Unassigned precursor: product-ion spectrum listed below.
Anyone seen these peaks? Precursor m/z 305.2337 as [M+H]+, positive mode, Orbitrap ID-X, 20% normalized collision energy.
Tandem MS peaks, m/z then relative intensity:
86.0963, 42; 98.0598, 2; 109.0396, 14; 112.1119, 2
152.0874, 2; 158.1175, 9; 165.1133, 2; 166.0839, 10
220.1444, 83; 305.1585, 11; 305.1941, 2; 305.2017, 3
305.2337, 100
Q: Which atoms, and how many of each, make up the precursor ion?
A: C17H29N4O+
Q: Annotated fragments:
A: 220.1444 C12H18N3O+, 109.0396 C5H5N2O+, 86.0963 C5H12N+
Q: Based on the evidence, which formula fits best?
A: C17H28N4O
Q: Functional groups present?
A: amide, tertiary amine, piperidine, pyrazole
Q: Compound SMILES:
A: Cc1[nH]ncc1C(=O)NCC1(N2CCCCC2)CCCCC1
